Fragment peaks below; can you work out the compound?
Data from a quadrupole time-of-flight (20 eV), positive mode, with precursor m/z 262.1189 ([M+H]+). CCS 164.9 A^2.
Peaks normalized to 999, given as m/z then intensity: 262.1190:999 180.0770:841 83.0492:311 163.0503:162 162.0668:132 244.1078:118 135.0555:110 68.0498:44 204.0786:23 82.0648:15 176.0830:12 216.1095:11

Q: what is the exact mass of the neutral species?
261.1113
PRECURSOR_FORMULA:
C13H16N3O3+
Fragmentation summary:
244.1078 C13H14N3O2+; 180.0770 C8H10N3O2+; 163.0503 C8H7N2O2+; 162.0668 C8H8N3O+; 135.0555 C7H7N2O+; 83.0492 C5H7O+; 68.0498 C4H6N+
Formula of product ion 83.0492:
C5H7O+
Which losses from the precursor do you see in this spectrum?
H2O (water) to 244.1078
Molecular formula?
C13H15N3O3
What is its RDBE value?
8
Predicted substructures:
amide; pyrimidine
Structure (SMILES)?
C=C1COCC1NC(=O)c1cc(=O)[nH]c(C2CC2)n1
